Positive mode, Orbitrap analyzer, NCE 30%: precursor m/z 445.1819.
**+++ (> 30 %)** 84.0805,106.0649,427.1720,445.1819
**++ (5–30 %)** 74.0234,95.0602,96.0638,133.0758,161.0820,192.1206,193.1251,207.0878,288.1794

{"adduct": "[M+H]+", "formula": "C25H30Cl2N2O", "smiles": "OC(c1cc(C23CC4CC(CC(C4)C2)C3)nc2c(Cl)cc(Cl)cc12)C1CCCCN1"}
